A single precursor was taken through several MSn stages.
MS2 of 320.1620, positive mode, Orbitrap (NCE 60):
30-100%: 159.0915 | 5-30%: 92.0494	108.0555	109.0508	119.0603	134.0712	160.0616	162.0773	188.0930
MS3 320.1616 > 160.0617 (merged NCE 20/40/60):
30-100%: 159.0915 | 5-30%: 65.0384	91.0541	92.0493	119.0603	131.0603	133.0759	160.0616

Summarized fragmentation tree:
C17H18N7+ -(C10H12N2)-> C7H6N5+
adduct: [M+H]+
formula: C17H17N7
smiles: Cc1cc(N2CC(n3c(C)nc4ccccc43)C2)n2ncnc2n1
